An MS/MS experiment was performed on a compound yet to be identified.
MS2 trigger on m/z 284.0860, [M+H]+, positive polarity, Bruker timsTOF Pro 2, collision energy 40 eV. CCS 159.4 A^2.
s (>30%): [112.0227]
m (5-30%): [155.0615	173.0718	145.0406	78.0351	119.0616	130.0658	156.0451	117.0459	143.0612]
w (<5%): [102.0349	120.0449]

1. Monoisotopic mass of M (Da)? 283.0779
2. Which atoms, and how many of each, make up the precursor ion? C15H14N3OS+
3. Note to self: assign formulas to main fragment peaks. 173.0718 C10H9N2O+, 156.0451 C10H6NO+, 155.0615 C10H7N2+, 145.0406 C8H5N2O+, 130.0658 C9H8N+, 119.0616 C7H7N2+, 112.0227 C5H6NS+, 78.0351 C5H4N+
4. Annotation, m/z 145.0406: C8H5N2O+
5. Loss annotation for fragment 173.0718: C5H5NS
6. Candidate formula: C15H13N3OS
7. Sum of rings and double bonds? 11
8. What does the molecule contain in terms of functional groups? amide, nitrile, thioether, benzene ring, pyridine
9. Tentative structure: N#Cc1ccccc1NC(=O)CCSc1ccccn1
10. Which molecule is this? N-(2-cyanophenyl)-3-(pyridin-2-ylsulfanyl)propanamide
